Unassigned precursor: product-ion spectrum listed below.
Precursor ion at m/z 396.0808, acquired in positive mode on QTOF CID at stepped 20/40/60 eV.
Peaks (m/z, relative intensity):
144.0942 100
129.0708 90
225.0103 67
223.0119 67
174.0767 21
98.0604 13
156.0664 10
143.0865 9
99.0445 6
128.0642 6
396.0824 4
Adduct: [M+H]+
Neutral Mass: 395.0732
Precursor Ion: C18H23BrNO4+
Fragments: 223.0119 C11H12Br+; 144.0942 C11H12+; 129.0708 C10H9+
Formula: C18H22BrNO4
Rdbe: 8
Groups: carboxylic acid; amide; benzene ring; aryl bromide
Smiles: O=C(O)C1(C(=O)NC2CCCCc3cc(Br)ccc32)CCOCC1
Name: 4-({2-bromo-6,7,8,9-tetrahydro-5H-benzo[7]annulen-5-yl}carbamoyl)oxane-4-carboxylic acid
